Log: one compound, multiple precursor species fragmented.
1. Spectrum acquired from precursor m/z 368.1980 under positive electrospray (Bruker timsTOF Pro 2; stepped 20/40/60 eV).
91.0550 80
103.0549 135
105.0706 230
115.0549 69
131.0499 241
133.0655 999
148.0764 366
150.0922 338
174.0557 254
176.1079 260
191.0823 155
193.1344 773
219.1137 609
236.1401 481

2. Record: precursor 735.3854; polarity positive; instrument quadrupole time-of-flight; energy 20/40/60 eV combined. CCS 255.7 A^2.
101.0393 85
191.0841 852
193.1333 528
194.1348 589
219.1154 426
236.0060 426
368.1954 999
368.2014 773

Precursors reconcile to 367.1907 from 368.1980 as [M+H]+; 367.1891 from 735.3854 as [2M+H]+.
Formula: C21H25N3O3
Fragments: from the [2M+H]+ precursor, 368.1954 C21H26N3O3+, 193.1333 C11H17N2O+, 101.0393 C8H5+
Smiles: c12ccccc1CC(O)C2NC(=O)NCCc1cccc(C(=O)N(C)C)c1
